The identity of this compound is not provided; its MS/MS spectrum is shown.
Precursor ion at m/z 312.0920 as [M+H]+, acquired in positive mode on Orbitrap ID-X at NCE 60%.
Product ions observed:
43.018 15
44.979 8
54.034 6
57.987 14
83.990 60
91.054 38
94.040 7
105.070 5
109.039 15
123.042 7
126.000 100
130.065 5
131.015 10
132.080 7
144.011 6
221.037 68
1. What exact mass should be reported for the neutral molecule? 311.0841
2. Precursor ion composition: C15H14N5OS+
3. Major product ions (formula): 221.037 C8H7N5OS+, 105.070 C8H9+, 91.054 C7H7+, 54.034 C3H4N+
4. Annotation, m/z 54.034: C3H4N+
5. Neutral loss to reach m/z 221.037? C7H7
6. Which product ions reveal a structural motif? 91.054 = benzyl/tropylium
7. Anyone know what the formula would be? C15H13N5OS
8. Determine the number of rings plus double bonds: 12
9. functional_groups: benzene ring
10. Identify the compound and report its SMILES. Cc1cc(-c2nn3c(CCc4ccccc4)nnc3s2)no1
